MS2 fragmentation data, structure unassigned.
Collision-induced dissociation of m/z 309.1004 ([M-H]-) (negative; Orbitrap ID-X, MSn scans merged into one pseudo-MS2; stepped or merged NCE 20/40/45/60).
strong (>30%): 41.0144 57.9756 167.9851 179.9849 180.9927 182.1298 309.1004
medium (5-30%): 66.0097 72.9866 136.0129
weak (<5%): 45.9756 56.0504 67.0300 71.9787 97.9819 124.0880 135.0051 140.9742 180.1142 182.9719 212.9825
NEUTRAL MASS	310.1075
PRECURSOR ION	C11H16F3N4OS-
FRAGMENTS	179.9849 C4HF3N3S-; 167.9851 C3HF3N3S-
FORMULA	C11H17F3N4OS
RDBE	4
GROUPS	tertiary amine, morpholine, trifluoromethyl
SMILES	CC1(C)CN(CCNc2nc(C(F)(F)F)ns2)CCO1
